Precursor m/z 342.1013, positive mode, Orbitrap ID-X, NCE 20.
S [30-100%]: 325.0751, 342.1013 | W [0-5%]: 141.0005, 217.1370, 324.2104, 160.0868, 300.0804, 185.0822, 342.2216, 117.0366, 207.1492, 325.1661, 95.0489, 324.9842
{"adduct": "[M+H]+", "formula": "C16H15N5O2S", "fragments": "325.0751 C16H13N4O2S+, 141.0005 C6H5O2S+", "rdbe": "12", "smiles": "Cc1nc(NC(N)=NS(=O)(=O)c2ccccc2)nc2ccccc12"}
